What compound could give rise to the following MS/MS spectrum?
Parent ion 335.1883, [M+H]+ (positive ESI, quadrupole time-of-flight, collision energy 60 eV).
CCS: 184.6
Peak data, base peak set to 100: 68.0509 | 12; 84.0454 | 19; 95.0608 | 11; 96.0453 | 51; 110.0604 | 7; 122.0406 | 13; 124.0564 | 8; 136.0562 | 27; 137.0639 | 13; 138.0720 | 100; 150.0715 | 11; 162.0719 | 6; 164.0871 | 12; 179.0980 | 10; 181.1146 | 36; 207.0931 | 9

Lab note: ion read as [M+H]+, so M = 335.1883 - 1.0073 = 334.1810 Da.
Formula: C17H23FN4O2, +1.6 ppm, RDBE 8 (one of 30 candidates at 10 ppm).
Top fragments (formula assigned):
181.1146 C10H14FN2+, loss of C7H10N2O2
138.0720 C8H9FN+, loss of C9H15N3O2
137.0639 C8H8FN+, loss of C9H16N3O2
136.0562 C8H7FN+, loss of C9H17N3O2
122.0406 C7H5FN+, loss of C10H19N3O2
84.0454 C4H6NO+, loss of C13H18FN3O
68.0509 C4H6N+, loss of C13H18FN3O2
Substructure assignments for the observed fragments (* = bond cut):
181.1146 *N1CCN(c2ccc(F)cc2)CC1
84.0454 *C(=O)C1(N)CC1
Best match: N1(C(=O)CCNC(=O)C2(N)CC2)CCN(c2ccc(F)cc2)CC1 [C17H23FN4O2]
